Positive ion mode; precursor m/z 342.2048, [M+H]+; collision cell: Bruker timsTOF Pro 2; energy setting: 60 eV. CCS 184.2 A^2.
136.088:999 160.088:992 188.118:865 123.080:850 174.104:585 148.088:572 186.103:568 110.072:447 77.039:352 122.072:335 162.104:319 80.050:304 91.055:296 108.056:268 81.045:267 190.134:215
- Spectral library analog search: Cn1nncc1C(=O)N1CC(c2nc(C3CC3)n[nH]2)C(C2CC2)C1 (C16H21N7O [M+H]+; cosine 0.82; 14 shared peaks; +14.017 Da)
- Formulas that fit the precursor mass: C14H24FN7O2 (-0.1 ppm), C14H32FN3OS2 (+1.3 ppm), C17H23N7O (+3.3 ppm); 31 CHNOPSFCl formulas within 10 ppm
- Which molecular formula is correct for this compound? C17H23N7O
- Any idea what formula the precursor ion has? C17H24N7O+
- Label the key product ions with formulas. 188.118 C11H14N3+, 160.088 C9H10N3+, 136.088 C7H10N3+
- Calculate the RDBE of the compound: 10
- Moieties: amide, pyrrolidine
- Enter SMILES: C1(c2nc(C3CC3)n[nH]2)CN(C(=O)c2cnnn2CC)CC1C1CC1
